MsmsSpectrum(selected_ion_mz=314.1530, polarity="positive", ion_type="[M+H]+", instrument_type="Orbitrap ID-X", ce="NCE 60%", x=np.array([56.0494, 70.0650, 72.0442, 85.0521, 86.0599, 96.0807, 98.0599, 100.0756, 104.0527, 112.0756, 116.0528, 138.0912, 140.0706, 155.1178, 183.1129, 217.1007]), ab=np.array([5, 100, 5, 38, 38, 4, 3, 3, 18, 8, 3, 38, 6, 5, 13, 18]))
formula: C14H23N3O3S
smiles: O=C1NCCCC1N1CCOC(C(=O)N2CCSCC2)C1
